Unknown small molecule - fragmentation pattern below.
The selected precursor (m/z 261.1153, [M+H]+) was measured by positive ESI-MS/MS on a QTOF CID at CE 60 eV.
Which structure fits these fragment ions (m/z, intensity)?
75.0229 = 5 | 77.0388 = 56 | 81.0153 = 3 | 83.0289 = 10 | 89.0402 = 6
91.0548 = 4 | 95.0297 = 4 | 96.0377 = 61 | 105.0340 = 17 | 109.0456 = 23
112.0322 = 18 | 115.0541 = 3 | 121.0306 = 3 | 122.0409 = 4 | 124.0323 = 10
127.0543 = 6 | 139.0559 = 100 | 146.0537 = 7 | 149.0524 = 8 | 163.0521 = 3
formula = C13H13FN4O
groups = methoxy; benzene ring; aryl fluoride; alkyne
smiles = CC#CCn1nnnc1Cc1ccc(OC)c(F)c1
